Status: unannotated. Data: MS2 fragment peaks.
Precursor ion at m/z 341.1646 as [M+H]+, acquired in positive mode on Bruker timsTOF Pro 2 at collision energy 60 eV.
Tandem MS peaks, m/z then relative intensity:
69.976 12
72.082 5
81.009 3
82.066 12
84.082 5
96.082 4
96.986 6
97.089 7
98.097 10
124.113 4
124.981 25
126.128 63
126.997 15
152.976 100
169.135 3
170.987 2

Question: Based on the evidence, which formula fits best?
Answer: C15H24N4O3S
Question: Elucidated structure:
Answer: CCOC(=O)Nc1scnc1C(=O)NCC1CCN(CC)CC1
